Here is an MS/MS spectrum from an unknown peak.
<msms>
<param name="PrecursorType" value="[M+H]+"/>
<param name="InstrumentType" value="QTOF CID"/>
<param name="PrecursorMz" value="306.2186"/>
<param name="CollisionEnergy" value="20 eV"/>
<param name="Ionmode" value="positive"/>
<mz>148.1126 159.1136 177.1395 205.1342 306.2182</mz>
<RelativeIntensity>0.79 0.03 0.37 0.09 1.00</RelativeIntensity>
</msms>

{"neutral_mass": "305.2103", "fragments": "205.1342 C12H17N2O+; 177.1395 C11H17N2+; 148.1126 C10H14N+", "formula": "C17H27N3O2", "rdbe": "6", "smiles": "C(NC(c1ncccc1C)C(C)C)C(=O)NC1CCOCC1", "name": "2-{[2-methyl-1-(3-methylpyridin-2-yl)propyl]amino}-N-(oxan-4-yl)acetamide"}
